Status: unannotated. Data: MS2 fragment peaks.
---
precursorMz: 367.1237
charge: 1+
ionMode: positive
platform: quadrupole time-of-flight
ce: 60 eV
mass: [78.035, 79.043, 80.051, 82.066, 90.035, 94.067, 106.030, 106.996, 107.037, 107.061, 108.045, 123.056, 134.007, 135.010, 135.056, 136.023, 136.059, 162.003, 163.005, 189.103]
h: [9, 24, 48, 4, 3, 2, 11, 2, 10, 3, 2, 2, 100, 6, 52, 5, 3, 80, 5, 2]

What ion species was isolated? [M+H]+. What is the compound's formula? C19H18N4O2S. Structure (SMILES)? O=C(NC1CCN(C(=O)c2ccncc2)CC1)c1ccc2ncsc2c1. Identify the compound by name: N-[1-(pyridine-4-carbonyl)piperidin-4-yl]-1,3-benzothiazole-6-carboxamide.
